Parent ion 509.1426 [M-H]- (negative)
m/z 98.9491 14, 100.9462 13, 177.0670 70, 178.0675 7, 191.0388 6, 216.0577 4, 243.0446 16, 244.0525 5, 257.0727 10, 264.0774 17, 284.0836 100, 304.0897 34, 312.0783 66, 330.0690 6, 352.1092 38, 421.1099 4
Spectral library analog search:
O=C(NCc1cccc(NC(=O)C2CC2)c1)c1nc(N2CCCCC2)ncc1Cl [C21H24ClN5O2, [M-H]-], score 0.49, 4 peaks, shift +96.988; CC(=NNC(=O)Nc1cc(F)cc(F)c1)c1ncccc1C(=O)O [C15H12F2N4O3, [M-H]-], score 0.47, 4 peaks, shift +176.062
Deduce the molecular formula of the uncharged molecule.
C26H21F3N4O4
Anyone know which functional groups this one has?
amide, benzene ring, pyridine, aryl fluoride
Give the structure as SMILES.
c1cc(F)ccc1NC(=O)C1(C(=O)Nc2cc(F)c(Oc3ccnc(NC(=O)C4CC4)c3)cc2F)CC1
Exam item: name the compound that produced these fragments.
Altiratinib
Instrument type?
Orbitrap ID-X
Which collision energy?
NCE 45
